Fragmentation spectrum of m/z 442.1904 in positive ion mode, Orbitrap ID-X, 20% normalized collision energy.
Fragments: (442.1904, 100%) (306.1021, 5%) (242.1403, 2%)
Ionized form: [M+H]+
What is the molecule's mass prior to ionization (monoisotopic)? 441.1835
Write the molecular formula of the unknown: C22H27N5O3S
Exercise: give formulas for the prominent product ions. 306.1021 C13H16N5O2S+
Inferred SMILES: COc1cc(C)c(S(=O)(=O)N2CCC(c3nnc4ccc(C5CC5)nn34)CC2)cc1C
